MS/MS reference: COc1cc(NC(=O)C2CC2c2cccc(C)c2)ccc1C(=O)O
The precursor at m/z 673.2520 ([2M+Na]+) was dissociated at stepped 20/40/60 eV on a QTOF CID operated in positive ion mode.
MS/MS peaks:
strong (>30%): 348.1214
medium (5-30%): 308.1279
CCS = 253.5
